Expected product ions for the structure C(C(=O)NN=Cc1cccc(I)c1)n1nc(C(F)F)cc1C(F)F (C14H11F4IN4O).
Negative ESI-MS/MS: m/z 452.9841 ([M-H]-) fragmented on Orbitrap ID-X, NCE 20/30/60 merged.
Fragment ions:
# intense (30-100%)
147.016 167.022
# moderate (5-30%)
50.003 126.904 156.037 164.025 184.031 187.011 207.017 452.981
# faint (0-5%)
41.998 137.014 141.026 161.032
